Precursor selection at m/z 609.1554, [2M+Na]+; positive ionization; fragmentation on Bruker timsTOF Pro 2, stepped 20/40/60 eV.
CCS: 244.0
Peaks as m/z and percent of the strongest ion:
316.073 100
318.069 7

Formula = C13H15N3O3S
